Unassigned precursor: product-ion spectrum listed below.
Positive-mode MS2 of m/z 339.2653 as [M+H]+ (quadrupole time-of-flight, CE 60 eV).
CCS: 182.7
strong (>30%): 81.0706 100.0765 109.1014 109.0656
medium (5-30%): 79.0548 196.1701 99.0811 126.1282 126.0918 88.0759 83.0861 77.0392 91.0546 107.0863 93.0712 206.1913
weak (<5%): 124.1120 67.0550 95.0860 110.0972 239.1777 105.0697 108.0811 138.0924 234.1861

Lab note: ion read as [M+H]+, so M = 339.2653 - 1.0073 = 338.2580 Da.
Note: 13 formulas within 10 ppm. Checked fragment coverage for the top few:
C19H34N2O3 +3.2 ppm, 100%
C17H31FN6 -4.1 ppm, 70%
C13H35N6O2P +6.2 ppm, 30%
C12H31FN8O2 +7.8 ppm, 32%
C24H34O -8.7 ppm, 66%
Unlike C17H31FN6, C19H34N2O3 can explain m/z 100.0765, namely as C5H10NO+.
Highest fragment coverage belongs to C19H34N2O3, which deviates by +3.2 ppm and has RDBE 4.
Sub-formulas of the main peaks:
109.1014 C8H13+, loss of C11H22N2O3
109.0656 C7H9O+, loss of C12H26N2O2
100.0765 C5H10NO+, loss of C14H25NO2; methylene-morpholinium
81.0706 C6H9+, loss of C13H26N2O3
79.0548 C6H7+, loss of C13H28N2O3
The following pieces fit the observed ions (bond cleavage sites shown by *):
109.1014 *CC1(C*)CCCCC1
109.0656 *C(=O)C1(*)CCCCC1
100.0765 *CN1CCOCC1
Hence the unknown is OC1(C(=O)NCC2(CN3CCOCC3)CCCCC2)CCCCC1, corresponding to C19H34N2O3.
